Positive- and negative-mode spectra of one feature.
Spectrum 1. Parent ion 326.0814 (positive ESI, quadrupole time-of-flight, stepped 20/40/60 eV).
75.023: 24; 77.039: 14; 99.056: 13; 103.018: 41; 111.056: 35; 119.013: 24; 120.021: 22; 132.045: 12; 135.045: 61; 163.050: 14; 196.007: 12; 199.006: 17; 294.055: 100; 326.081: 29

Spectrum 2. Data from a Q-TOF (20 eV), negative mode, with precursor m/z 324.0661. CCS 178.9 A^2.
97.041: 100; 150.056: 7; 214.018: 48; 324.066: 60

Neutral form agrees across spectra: 325.0741 from 326.0814 as [M+H]+, 325.0734 from 324.0661 as [M-H]-.
- Identify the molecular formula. C13H15N3O5S
- Interpreted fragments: from the [M-H]- precursor, 214.018 C8H8NO4S-; 97.041 C4H5N2O-
- Enter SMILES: C(Cc1nc(C)no1)NS(=O)(=O)c1ccc(C(=O)OC)cc1
- Name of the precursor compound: methyl 4-{[2-(3-methyl-1,2,4-oxadiazol-5-yl)ethyl]sulfamoyl}benzoate
